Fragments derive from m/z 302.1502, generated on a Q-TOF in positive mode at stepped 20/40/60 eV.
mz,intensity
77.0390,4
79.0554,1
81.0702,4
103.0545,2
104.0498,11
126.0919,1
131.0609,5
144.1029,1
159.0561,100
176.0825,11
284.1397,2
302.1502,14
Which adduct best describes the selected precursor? [M+H]+. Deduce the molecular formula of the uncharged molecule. C16H19N3O3. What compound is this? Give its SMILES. Cc1ccc2[nH]nc(C(=O)NC3CCC(C(=O)O)CC3)c2c1. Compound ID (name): 4-(5-methyl-1H-indazole-3-amido)cyclohexane-1-carboxylic acid.
